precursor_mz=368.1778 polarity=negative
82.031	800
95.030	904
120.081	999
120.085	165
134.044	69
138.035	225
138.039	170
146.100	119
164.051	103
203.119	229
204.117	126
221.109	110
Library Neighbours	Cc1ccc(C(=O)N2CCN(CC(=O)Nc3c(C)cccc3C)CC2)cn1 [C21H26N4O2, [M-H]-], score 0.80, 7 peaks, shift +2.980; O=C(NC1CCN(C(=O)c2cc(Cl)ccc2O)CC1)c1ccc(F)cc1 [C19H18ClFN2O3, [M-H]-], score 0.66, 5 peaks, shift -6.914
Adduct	[M-H]-
Formula	C21H24FN3O2
Rdbe	11
Smiles	c1(NC(=O)CN2CCN(C(=O)c3ccc(F)cc3)CC2)ccc(C)c(C)c1
Instrument	Bruker timsTOF Pro 2
Collision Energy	40 eV
Ccs	199.8
